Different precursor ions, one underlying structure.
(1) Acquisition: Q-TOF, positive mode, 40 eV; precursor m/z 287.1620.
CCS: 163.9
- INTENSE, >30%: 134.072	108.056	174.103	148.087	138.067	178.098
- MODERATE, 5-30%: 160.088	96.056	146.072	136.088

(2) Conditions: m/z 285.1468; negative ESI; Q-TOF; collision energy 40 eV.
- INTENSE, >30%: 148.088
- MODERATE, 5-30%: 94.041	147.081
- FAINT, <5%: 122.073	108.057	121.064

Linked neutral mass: 286.1547 from 287.1620 as [M+H]+; 286.1541 from 285.1468 as [M-H]-
1. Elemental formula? C14H18N6O
2. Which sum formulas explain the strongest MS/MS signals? from the [M-H]- precursor, 148.088 C8H10N3-; 122.073 C6H8N3-; 94.041 C4H4N3-
3. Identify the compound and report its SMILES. c1cnc(NCC2CCC(c3nc(C4CC4)n[nH]3)O2)nc1
